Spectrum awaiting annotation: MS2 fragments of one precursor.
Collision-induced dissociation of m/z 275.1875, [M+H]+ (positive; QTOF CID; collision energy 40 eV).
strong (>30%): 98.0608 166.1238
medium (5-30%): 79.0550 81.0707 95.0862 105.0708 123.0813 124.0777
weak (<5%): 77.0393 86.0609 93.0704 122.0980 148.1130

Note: [M+H]+ assumed; M = 275.1875 - 1.0073 = 274.1802 Da.
Against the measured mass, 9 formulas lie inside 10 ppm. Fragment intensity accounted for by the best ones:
C12H23FN4O2 -1.0 ppm, 96%
C13H27N2O2P -2.9 ppm, 96%
C15H22N4O +3.1 ppm, 100%
C8H19FN10 +8.8 ppm, 100%
Peak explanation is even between C15H22N4O and C8H19FN10. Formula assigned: C15H22N4O (+3.1 ppm, RDBE 7).
Fragments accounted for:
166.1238 C10H16NO+, loss of C5H7N3
123.0813 C8H11O+, loss of C7H12N4
105.0708 C8H9+, loss of C7H14N4O
98.0608 C5H8NO+, loss of C10H15N3
95.0862 C7H11+, loss of C8H12N4O
81.0707 C6H9+, loss of C9H14N4O
79.0550 C6H7+, loss of C9H16N4O
Structure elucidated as O=C(NCCn1cnnc1C1CC1)C1CC12CCCC2; its formula is C15H22N4O.
